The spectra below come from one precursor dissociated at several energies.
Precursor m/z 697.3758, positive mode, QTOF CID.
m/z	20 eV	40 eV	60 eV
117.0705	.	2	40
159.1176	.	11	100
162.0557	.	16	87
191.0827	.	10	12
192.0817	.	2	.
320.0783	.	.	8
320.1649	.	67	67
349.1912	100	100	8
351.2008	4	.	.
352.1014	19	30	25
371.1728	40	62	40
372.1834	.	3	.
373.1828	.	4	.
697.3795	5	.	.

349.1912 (C22H25N2O2+) dominates at low energy and 159.1176 (C12H15+) at high energy.
adduct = [2M+H]+
fragments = 349.1912 C22H25N2O2+; 320.1649 C21H22NO2+; 191.0827 C10H11N2O2+; 162.0557 C9H8NO2+; 159.1176 C12H15+; 117.0705 C9H9+
formula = C22H24N2O2
smiles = CC1(CNC(=O)C2CNC(=O)c3ccccc32)CCCc2ccccc21
name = N-[(1-methyl-1,2,3,4-tetrahydronaphthalen-1-yl)methyl]-1-oxo-1,2,3,4-tetrahydroisoquinoline-4-carboxamide
